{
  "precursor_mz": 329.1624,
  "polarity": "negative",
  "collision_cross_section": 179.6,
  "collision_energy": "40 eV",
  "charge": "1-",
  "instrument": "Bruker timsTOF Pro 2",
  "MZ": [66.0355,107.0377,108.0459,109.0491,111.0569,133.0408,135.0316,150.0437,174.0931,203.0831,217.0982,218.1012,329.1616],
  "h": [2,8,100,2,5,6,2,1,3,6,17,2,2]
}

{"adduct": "[M-H]-", "neutral_mass": "330.1692", "candidate_formulas": "C17H22N4O3 (+1.5 ppm), C14H23FN4O4 (-2.0 ppm), C9H26N6O5S (+3.4 ppm), C9H27ClN8OS (-6.1 ppm); 39 CHNOPSFCl formulas within 10 ppm", "formula": "C17H22N4O3", "fragments": "217.0982 C12H13N2O2-, 203.0831 C11H11N2O2-, 133.0408 C7H5N2O-, 111.0569 C5H7N2O-, 108.0459 C6H6NO-", "rdbe": "9", "smiles": "CCn1cc(OC2CCCC2NC(=O)c2ccc(O)nc2C)cn1", "name": "N-[(1S,2R)-2-[(1-ethyl-1H-pyrazol-4-yl)oxy]cyclopentyl]-6-hydroxy-2-methylpyridine-3-carboxamide"}
